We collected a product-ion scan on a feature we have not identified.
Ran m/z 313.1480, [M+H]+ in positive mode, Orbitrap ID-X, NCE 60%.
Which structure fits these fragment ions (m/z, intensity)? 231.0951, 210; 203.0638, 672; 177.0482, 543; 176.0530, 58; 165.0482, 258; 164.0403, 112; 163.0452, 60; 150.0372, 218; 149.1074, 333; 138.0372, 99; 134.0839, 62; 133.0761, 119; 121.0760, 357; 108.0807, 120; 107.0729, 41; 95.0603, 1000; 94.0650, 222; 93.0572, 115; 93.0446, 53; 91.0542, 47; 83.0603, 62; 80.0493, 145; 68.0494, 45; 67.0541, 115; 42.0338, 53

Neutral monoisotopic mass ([M+H]+): 313.1480 - 1.0073 = 312.1407 Da
Accurate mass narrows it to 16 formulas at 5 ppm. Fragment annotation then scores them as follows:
C17H20N4S -0.5 ppm, 100%
C11H19F3N4O3 -0.6 ppm, 66%
C16H22ClFN2O +0.8 ppm, 74%
C14H21FN4OS -4.1 ppm, 100%
Coverage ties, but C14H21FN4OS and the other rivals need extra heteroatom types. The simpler C17H20N4S is right (-0.5 ppm; RDBE 10).
Key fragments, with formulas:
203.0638 C11H11N2S+, loss of C6H10N2
177.0482 C9H9N2S+, loss of C8H12N2
165.0482 C8H9N2S+, loss of C9H12N2
149.1074 C9H13N2+, loss of C8H8N2S
121.0760 C7H9N2+, loss of C10H12N2S
95.0603 C5H7N2+, loss of C12H14N2S
94.0650 C6H8N+, loss of C11H13N3S
Observed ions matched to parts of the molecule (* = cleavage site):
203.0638 *CCCN(*)c1nc2c(C)cccc2s1
177.0482 *CN(*)c1nc2c(C)cccc2s1
165.0482 *N(*)c1nc2c(C)cccc2s1
149.1074 *CCCCC(*)c1cnn(C)c1
Confirmed: Cc1cccc2sc(N3CCCCC3c3cnn(C)c3)nc12 (C17H20N4S).
